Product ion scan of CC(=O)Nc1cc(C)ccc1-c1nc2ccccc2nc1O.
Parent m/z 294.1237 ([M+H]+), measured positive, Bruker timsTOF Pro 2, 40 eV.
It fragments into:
92.0494  2; 106.0657  7 C7H8N+; 119.0612  4 C7H7N2+;
131.0617  3 C8H7N2+; 134.0607  20 C8H8NO+; 145.0400  5 C8H5N2O+;
159.0564  3; 207.0923  3 C14H11N2+; 209.0953  14;
219.0798  10; 224.1190  100 C14H14N3+; 233.0951  4;
234.1034  83 C15H12N3+; 235.0962  27; 252.1141  47 C15H14N3O+
